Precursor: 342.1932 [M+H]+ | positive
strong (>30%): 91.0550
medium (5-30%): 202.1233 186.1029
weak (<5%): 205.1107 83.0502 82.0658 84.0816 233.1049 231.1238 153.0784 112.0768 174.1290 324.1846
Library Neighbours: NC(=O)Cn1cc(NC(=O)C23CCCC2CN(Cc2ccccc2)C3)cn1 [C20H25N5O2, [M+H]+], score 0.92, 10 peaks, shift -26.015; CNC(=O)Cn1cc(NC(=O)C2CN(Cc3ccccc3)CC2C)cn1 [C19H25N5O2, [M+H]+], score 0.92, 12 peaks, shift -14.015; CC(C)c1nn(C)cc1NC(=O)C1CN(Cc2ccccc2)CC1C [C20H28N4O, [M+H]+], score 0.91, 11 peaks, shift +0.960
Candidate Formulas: C13H26F3N5S (-0.5 ppm), C18H23N5O2 (+2.2 ppm), C18H31NOS2 (+3.6 ppm), C12H28ClN5O4 (+8.6 ppm); 32 CHNOPSFCl formulas within 10 ppm
Formula: C18H23N5O2
Fragments: 202.1233 C13H16NO+; 91.0550 C7H7+; 84.0816 C5H10N+; 83.0502 C5H7O+; 82.0658 C5H8N+
Diagnostic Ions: 91.0550 = benzyl/tropylium
Smiles: CC1CN(Cc2ccccc2)CC1C(=O)Nc1cnn(CC(N)=O)c1
Instrument: Bruker timsTOF Pro 2
Collision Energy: 40 eV
Ccs: 182.3
